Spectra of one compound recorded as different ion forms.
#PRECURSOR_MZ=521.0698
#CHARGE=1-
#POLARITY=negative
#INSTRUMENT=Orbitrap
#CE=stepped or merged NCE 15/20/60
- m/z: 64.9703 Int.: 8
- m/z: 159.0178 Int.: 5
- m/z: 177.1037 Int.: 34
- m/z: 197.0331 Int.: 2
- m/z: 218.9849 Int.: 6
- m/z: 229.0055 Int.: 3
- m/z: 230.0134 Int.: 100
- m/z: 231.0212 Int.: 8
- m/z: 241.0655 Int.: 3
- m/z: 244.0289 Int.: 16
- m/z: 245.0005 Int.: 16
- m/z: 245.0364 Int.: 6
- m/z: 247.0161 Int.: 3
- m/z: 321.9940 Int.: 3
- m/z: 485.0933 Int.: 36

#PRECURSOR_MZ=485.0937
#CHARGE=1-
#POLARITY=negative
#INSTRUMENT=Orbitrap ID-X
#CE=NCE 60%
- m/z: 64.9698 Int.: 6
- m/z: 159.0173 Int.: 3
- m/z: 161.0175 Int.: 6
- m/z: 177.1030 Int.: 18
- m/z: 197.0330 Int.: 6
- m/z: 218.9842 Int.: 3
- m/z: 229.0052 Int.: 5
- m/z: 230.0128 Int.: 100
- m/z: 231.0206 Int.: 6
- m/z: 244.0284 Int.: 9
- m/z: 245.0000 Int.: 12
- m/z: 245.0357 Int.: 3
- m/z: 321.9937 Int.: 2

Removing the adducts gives 486.1004 from 521.0698 as [M+Cl]-; 486.1010 from 485.0937 as [M-H]-.
Anyone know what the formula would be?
C20H21F3N4O3S2
Assigned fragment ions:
from the [M-H]- precursor, 231.0206 C9H6F3N2S-; 229.0052 C9H4F3N2S-; 177.1030 C10H13N2O-; 64.9698 HO2S-
Structure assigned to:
1-(3-METHOXYPHENYL)-4-({2-METHYL-5-[5-(TRIFLUOROMETHYL)-1H-PYRAZOL-3-YL]THIOPHEN-3-YL}SULFONYL)PIPERAZINE
Structure, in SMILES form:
COc1cccc(N2CCN(S(=O)(=O)c3cc(-c4cc(C(F)(F)F)[nH]n4)sc3C)CC2)c1
